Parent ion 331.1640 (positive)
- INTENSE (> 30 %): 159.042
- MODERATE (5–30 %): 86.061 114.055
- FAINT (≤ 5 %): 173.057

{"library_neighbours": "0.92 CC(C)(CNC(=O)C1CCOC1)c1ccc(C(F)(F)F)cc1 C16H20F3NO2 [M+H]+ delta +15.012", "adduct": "[M+H]+", "formula": "C16H21F3N2O2", "fragments": "159.042 C8H6F3+, 114.055 C5H8NO2+, 86.061 C4H8NO+", "groups": "amide, benzene ring, trifluoromethyl", "smiles": "CC(CC(N)=O)C(=O)NC(c1cccc(C(F)(F)F)c1)C(C)C", "instrument": "Bruker timsTOF Pro 2", "collision_energy": "40 eV", "ccs": "248.1"}
